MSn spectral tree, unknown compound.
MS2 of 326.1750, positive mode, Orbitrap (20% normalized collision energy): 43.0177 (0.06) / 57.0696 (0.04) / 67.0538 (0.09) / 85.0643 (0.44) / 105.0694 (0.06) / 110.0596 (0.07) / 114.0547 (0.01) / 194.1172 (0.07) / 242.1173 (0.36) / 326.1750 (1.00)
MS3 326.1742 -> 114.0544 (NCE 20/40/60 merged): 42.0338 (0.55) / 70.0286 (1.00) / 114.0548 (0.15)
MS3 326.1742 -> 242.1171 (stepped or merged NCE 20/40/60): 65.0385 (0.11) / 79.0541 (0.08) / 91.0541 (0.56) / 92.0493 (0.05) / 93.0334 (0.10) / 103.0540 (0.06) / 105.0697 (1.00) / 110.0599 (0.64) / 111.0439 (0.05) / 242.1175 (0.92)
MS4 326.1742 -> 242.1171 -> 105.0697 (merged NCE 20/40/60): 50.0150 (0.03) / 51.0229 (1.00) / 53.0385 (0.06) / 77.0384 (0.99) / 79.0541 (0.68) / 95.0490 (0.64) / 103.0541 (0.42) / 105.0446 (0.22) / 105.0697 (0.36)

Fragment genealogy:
C20H24NO3+ -(C5H8O)-> C15H16NO2+ -(C7H7NO2)-> C8H9+
Adduct: [M+H]+
Formula: C20H23NO3
Smiles: O=C(CCc1ccccc1)Nc1ccc(OCC2CCCO2)cc1
Name: N-[4-(oxolan-2-ylmethoxy)phenyl]-3-phenylpropanamide
